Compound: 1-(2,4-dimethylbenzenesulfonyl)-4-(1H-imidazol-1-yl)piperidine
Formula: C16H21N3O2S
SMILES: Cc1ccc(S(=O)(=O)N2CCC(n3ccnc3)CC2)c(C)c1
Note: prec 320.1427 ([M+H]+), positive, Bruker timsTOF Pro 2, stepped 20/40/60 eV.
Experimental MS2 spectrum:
mz:69.045; rel:5; label:C3H5N2+
mz:77.039; rel:16; label:C6H5+
mz:79.055; rel:18
mz:82.065; rel:6; label:C5H8N+
mz:103.055; rel:12; label:C8H7+
mz:105.071; rel:100; label:C8H9+
mz:169.032; rel:23; label:C8H9O2S+
mz:198.059; rel:18; label:C9H12NO2S+
mz:252.106; rel:22; label:C13H18NO2S+
mz:320.143; rel:63; label:C16H22N3O2S+
CCS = 177.2
